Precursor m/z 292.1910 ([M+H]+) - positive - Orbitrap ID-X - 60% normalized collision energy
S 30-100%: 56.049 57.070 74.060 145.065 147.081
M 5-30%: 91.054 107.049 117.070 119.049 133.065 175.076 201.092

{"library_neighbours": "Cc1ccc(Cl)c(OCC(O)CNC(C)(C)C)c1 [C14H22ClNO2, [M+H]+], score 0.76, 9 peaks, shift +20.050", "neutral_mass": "291.1834", "candidate_formulas": "C17H25NO3 (+1.0 ppm), C15H27F2NS (+1.7 ppm), C14H26FNO4 (-3.0 ppm); 6 CHNOPSFCl formulas within 5 ppm", "formula": "C17H25NO3", "fragments": "147.081 C10H11O+, 145.065 C10H9O+, 117.070 C9H9+, 107.049 C7H7O+, 91.054 C7H7+, 74.060 C3H8NO+, 57.070 C4H9+, 56.049 C3H6N+", "class": "Tetralins", "groups": "ketone; alcohol; secondary amine; benzene ring", "name": "Levobunolol", "smiles": "CC(C)(C)NCC(O)COc1cccc2c1CCCC2=O"}
